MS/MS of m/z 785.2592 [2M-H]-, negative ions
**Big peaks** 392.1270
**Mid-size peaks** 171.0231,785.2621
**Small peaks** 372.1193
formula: C16H22F3N3O3S
precursor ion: C32H43F6N6O6S2-
smiles: CC1(C)C(C(F)(F)F)CCN1CCC(=O)Nc1cccc(S(N)(=O)=O)c1
instrument: Bruker timsTOF Pro 2
collision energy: 20/40/60 eV combined
ccs: 258.4
